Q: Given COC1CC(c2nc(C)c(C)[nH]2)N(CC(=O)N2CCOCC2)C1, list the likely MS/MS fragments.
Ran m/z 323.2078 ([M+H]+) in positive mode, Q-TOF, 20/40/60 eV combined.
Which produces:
mz <- c(80.050, 97.077, 100.077, 135.092, 147.093, 149.108, 195.114, 208.145, 227.140, 236.140, 291.183, 323.209)
intensity <- c(40, 37, 7, 5, 29, 5, 49, 18, 79, 10, 11, 100)
assignment <- c("C5H6N+", "C5H9N2+", "C5H10NO+", "C8H11N2+", "C9H11N2+", "C9H13N2+", "C10H15N2O2+", "C11H18N3O+", "C11H19N2O3+", "C12H18N3O2+", "C15H23N4O2+", "C16H27N4O3+")
Collision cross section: 179.5
